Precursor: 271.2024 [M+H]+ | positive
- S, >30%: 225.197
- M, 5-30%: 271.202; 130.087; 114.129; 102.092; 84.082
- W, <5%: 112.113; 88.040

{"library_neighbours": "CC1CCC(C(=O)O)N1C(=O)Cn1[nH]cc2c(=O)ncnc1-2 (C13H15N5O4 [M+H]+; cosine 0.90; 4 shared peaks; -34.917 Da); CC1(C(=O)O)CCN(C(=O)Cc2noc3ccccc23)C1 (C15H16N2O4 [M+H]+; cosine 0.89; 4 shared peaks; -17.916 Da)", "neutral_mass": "270.1943", "formula": "C14H26N2O3", "precursor_ion": "C14H27N2O3+", "rdbe": "3", "smiles": "CCCC(NCC(=O)N1CC(C)CC(C)C1)C(=O)O", "instrument": "Bruker timsTOF Pro 2", "collision_energy": "stepped 20/40/60 eV", "ccs": "170.3"}
